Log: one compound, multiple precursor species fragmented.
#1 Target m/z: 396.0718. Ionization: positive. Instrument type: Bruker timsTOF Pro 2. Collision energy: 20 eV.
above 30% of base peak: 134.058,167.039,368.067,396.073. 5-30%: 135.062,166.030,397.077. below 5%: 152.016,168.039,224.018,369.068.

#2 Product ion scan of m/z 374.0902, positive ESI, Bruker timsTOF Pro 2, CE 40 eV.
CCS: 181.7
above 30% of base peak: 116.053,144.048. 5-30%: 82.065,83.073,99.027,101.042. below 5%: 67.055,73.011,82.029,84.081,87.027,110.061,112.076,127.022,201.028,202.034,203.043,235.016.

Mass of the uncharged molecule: 373.0826 from 396.0718 as [M+Na]+; 373.0829 from 374.0902 as [M+H]+.
Which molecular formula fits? C14H14F3N5O2S
Which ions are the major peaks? from the [M+H]+ precursor, 144.048 C6H10NOS+, 116.053 C5H10NS+, 101.042 C5H9S+, 99.027 C5H7S+, 82.065 C5H8N+
Compound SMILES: C1(Sc2nnnn2-c2ccc(OC(F)(F)F)cc2)CCCCNC1=O
Chemical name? 3-({1-[4-(trifluoromethoxy)phenyl]-1H-1,2,3,4-tetrazol-5-yl}sulfanyl)azepan-2-one
